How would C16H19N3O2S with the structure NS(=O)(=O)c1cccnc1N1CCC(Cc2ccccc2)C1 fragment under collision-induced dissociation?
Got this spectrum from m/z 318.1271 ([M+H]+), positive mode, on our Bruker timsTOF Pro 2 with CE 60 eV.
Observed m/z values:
78.034 24 C5H4N+
91.054 100 C7H7+
93.045 8 C5H5N2+
115.055 16 C9H7+
117.058 8 C8H7N+
117.070 9 C9H9+
118.066 18 C8H8N+
119.060 15 C7H7N2+
127.055 9 C10H7+
128.062 23 C10H8+
145.077 46 C9H9N2+
163.033 7 C8H7N2S+
CCS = 168.1
